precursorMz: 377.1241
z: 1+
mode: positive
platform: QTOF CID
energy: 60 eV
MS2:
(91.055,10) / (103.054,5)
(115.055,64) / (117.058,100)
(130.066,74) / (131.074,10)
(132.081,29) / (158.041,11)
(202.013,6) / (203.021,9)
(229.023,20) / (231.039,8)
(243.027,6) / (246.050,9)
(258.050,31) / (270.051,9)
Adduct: [M+H]+
Neutral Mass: 376.1158
Candidate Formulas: C10H22FN4O8P (+2.4 ppm), C13H16N10O2S (-2.7 ppm), C21H17FN4S (+2.7 ppm), C13H13FN10O3 (+3.2 ppm), C14H27Cl2FN2O2S (+3.7 ppm); 131 CHNOPSFCl formulas within 10 ppm
Formula: C21H17FN4S
Precursor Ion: C21H18FN4S+
Smiles: Fc1ccc(-c2csc3ncnc(N4CCCC4c4cccnc4)c23)cc1
